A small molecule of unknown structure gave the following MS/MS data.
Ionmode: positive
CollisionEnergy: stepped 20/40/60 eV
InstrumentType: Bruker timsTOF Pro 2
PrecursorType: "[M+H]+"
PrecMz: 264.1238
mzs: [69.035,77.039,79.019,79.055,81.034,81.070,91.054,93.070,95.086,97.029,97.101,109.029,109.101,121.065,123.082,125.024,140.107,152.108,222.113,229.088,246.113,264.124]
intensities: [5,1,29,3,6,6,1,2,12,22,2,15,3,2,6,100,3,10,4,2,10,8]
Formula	C14H17NO4
Name	5-{[2-(cyclohex-1-en-1-yl)acetamido]methyl}furan-2-carboxylic acid
Smiles	O=C(CC1=CCCCC1)NCc1ccc(C(=O)O)o1
